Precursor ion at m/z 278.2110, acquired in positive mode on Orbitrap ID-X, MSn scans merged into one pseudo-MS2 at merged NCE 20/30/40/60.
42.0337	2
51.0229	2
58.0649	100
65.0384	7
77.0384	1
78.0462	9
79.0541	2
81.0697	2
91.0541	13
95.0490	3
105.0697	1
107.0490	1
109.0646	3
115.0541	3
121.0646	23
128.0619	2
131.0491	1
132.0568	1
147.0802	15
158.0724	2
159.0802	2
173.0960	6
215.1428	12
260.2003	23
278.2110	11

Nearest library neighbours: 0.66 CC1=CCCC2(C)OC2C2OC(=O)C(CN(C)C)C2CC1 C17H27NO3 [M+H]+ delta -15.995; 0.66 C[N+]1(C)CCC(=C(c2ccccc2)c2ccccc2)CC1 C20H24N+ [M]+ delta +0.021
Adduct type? [M+H]+
Write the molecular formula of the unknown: C17H27NO2
Precursor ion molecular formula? C17H28NO2+
Peak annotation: 260.2003 C17H26NO+, 147.0802 C10H11O+, 121.0646 C8H9O+, 91.0541 C7H7+, 58.0649 C3H8N+
functional_groups: alcohol; methoxy; tertiary amine; benzene ring
Give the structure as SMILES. COc1ccc(C(CN(C)C)C2(O)CCCCC2)cc1
Name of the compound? venlafaxine
